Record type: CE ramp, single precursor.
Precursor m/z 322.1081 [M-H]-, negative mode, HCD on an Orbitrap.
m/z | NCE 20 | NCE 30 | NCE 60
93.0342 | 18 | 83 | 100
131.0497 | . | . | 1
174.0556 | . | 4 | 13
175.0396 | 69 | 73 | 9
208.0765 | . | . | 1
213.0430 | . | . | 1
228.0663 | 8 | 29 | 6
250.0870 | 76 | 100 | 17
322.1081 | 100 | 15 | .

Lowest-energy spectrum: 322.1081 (C19H16NO4-) on top. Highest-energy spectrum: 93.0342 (C6H5O-) on top.
fragments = 250.0870 C16H12NO2-, 228.0663 C13H10NO3-, 174.0556 C10H8NO2-, 93.0342 C6H5O-
formula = C19H17NO4
smiles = Cc1cc(=O)oc2cc(NC(=O)C(C)Oc3ccccc3)ccc12
name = N-(4-methyl-2-oxo-2H-chromen-7-yl)-2-phenoxypropanamide
